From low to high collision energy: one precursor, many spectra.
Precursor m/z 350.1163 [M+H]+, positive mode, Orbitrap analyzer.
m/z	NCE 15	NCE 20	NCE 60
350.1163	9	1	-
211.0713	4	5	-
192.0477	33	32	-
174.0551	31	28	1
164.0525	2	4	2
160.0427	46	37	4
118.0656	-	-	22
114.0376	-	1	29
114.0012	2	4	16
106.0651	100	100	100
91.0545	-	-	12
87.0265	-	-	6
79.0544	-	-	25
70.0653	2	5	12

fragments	192.0477 C10H10NOS+, 174.0551 C10H8NO2+, 160.0427 C6H10NO2S+, 118.0656 C8H8N+, 114.0376 C5H8NS+, 114.0012 C4H4NOS+, 106.0651 C7H8N+, 91.0545 C7H7+
formula	C16H19N3O4S
class	Organoheterocyclic compounds > Lactams > Beta lactams
np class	Amino acids and Peptides; β-lactams
name	Ampicillin
smiles	CC1(C)SC2C(NC(=O)C(N)c3ccccc3)C(=O)N2C1C(=O)O
